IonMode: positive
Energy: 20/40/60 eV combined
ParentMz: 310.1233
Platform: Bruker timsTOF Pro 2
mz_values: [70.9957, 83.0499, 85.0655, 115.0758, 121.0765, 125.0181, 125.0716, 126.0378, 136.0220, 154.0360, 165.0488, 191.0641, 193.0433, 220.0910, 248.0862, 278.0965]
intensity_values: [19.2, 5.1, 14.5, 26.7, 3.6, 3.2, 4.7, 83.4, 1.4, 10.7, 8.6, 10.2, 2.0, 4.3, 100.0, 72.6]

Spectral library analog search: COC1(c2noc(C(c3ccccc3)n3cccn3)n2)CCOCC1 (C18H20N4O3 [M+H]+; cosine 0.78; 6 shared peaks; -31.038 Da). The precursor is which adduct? [M+H]+. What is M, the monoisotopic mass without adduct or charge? 309.1147. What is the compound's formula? C14H19N3O3S. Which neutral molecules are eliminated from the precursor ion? CH4O (methanol) to 278.0965. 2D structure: C1(OC)(c2noc(Cc3csc(CC)n3)n2)CCOCC1.
